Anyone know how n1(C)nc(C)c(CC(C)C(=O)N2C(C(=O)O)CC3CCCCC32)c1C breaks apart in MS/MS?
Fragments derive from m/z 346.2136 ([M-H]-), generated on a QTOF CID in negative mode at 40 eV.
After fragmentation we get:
162.0800:6[C9H10N2O-] 168.1030:100[C9H14NO2-] 177.1037:37[C10H13N2O-] 180.1390:18[C11H18NO-]
CCS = 186.5
